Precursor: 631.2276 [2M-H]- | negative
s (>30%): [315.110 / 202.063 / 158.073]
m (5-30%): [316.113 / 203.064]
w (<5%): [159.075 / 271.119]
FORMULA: C15H16N4O4
FRAGMENTS: 315.110 C15H15N4O4-, 158.073 C9H8N3-
SMILES: Cc1cc(-n2cncn2)ccc1C(=O)N1CCOCC1C(=O)O
NAME: 4-[2-methyl-4-(1H-1,2,4-triazol-1-yl)benzoyl]morpholine-3-carboxylic acid
INSTRUMENT: Bruker timsTOF Pro 2
COLLISION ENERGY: stepped 20/40/60 eV
CCS: 248.1
